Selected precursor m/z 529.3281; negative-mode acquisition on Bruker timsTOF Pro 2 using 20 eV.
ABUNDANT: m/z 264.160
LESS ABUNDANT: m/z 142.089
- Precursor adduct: [2M-H]-
- Deduce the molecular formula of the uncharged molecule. C15H23NO3
- Main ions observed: 264.160 C15H22NO3-; 142.089 C7H12NO2-
- Annotated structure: O=C(O)CC1CCCCN1C(=O)CC1=CCCCC1
